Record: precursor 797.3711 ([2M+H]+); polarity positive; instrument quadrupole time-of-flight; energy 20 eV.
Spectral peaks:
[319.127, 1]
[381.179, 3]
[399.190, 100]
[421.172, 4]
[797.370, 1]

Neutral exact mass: 398.1817
Chemical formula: C20H25F3N2O3
Compound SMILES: CC(=O)Nc1cc(C(=O)N2CC(C)(C)OC3(CCCC3)C2)cc(C(F)(F)F)c1
What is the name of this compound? N-(3-{7,7-dimethyl-6-oxa-9-azaspiro[4.5]decane-9-carbonyl}-5-(trifluoromethyl)phenyl)acetamide
